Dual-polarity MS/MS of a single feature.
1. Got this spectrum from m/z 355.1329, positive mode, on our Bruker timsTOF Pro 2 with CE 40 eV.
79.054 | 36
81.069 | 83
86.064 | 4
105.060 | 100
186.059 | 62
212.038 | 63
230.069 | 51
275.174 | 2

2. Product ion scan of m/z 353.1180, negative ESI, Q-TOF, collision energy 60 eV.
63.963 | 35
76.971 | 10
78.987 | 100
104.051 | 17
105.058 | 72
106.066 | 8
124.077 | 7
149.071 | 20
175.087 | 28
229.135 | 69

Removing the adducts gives 354.1256 from 355.1329 as [M+H]+; 354.1253 from 353.1180 as [M-H]-.
Question: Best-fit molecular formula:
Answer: C16H22N2O5S
Question: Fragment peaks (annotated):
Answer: from the [M+H]+ precursor, 212.038 C9H10NO3S+; 186.059 C8H12NO2S+; 81.069 C6H9+; 79.054 C6H7+
Question: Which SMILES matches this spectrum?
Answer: Cc1ccc(C(=O)NC2CCC(C(=O)O)CC2)cc1NS(C)(=O)=O
